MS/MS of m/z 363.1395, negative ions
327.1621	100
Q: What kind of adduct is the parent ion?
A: [M+Cl]-
Q: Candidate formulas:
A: C18H21FN4O (+0.5 ppm), C15H22F2N4O2 (-3.0 ppm), C21H20N4 (+4.0 ppm), C16H26FN2O2P (-4.6 ppm), C17H25FO5 (+4.6 ppm); 17 CHNOPSFCl formulas within 5 ppm
Q: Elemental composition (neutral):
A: C18H21FN4O
Q: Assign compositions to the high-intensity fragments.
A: 327.1621 C18H20FN4O-
Q: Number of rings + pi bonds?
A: 10
Q: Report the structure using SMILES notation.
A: CCc1ncc(NC(=O)N2CCC(Cc3ccc(F)cc3)C2)cn1
Q: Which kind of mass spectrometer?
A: Orbitrap ID-X
Q: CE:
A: 15% (normalized)
